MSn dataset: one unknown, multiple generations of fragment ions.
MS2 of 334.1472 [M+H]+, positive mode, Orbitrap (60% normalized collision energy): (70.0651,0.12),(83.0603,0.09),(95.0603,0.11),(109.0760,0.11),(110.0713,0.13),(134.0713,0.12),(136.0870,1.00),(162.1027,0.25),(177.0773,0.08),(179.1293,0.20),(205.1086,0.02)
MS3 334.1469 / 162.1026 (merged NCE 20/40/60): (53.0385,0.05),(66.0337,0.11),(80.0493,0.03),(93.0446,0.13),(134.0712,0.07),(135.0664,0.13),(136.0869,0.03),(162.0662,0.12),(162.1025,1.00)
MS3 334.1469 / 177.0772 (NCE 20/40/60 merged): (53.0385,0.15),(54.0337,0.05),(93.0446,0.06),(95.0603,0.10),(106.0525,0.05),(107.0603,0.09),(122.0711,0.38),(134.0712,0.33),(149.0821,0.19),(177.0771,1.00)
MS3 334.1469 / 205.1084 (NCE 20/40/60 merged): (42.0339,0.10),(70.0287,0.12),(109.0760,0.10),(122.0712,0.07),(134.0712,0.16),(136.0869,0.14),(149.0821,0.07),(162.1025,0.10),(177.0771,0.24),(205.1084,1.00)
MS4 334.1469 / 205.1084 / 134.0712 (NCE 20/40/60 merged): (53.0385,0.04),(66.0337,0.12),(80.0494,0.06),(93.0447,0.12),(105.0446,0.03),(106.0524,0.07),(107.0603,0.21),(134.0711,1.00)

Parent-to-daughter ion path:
C16H18F2N5O+, minus C7H6F2N2O gives C9H12N3+
C16H18F2N5O+, minus C8H9F2N gives C8H9N4O+
C16H18F2N5O+, minus C6H5F2N gives C10H13N4O+, minus C3H5NO gives C7H8N3+
1. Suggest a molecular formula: C16H17F2N5O
2. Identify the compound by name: N-(3,5-difluorophenyl)-4-(6-methylpyridazin-3-yl)piperazine-1-carboxamide
3. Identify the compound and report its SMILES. C1CN(c2ccc(C)nn2)CCN1C(=O)Nc1cc(F)cc(F)c1
